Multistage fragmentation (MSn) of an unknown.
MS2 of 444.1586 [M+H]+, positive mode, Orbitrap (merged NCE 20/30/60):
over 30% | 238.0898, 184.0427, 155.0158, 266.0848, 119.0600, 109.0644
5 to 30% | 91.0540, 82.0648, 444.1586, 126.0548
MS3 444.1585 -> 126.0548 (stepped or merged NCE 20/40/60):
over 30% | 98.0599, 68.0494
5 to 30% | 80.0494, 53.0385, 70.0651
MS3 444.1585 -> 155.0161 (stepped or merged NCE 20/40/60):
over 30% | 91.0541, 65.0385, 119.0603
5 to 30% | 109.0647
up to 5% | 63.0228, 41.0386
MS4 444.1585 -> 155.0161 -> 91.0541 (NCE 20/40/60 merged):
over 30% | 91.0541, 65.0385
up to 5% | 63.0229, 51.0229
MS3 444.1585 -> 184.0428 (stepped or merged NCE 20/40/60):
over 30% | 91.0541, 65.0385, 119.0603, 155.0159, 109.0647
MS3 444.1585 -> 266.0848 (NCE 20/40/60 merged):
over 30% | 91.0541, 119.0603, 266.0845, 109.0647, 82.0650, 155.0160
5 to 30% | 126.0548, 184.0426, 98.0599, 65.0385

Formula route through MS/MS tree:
C22H26N3O5S+ -(C15H19N3O3)-> C7H7O2S+ -(O2S)-> C7H7+
C22H26N3O5S+ -(C14H16N2O3)-> C8H10NO2S+
Suggest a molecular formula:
C22H25N3O5S
Structure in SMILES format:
COc1cccc(-c2noc(C3CCN(S(=O)(=O)c4ccc(C)cc4)CC3)n2)c1OC
